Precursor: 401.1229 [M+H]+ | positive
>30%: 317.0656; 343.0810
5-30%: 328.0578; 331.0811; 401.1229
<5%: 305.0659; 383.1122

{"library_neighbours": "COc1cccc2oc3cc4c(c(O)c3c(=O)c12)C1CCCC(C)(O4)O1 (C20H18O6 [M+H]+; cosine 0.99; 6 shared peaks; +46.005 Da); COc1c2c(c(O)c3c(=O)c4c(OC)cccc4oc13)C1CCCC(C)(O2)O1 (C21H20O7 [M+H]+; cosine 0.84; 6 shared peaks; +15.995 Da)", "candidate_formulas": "C21H20O8 (-0.5 ppm), C17H16F4N4O3 (-0.6 ppm), C10H13F5N10O2 (+3.3 ppm); 95 CHNOPSFCl formulas within 5 ppm", "formula": "C21H20O8", "rdbe": "12", "class": "1-benzopyrans", "smiles": "COc1c2c(c(O)c3c(=O)c4c(OC)c(O)ccc4oc13)C1CCCC(C)(O2)O1", "instrument": "Orbitrap ID-X", "collision_energy": "NCE 30"}
